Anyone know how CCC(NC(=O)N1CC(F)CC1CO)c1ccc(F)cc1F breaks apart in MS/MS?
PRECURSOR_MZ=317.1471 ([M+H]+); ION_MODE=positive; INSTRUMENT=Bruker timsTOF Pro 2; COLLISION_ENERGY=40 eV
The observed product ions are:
```
80.050 4% <C5H6N+>
82.065 33% <C5H8N+>
84.081 56% <C5H10N+>
100.076 6% <C5H10NO+>
102.072 100% <C5H9FN+>
103.055 3% <C5H8FO+>
120.083 70% <C5H11FNO+>
123.061 17%
127.036 98%
145.077 2% <C6H10FN2O+>
155.068 6%
```
